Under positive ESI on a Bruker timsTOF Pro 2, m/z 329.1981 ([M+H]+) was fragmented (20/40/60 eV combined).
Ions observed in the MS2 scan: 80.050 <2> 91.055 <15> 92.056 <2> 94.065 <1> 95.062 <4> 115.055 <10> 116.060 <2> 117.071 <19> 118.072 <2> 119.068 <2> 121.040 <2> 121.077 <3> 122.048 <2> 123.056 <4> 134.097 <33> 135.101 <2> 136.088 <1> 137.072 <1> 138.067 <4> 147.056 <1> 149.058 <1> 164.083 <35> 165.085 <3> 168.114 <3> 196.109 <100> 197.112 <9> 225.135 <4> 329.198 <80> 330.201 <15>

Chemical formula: C18H24N4O2
Proposed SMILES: COCCn1nc(C)c(NC(=O)NC2CC2c2ccccc2)c1C
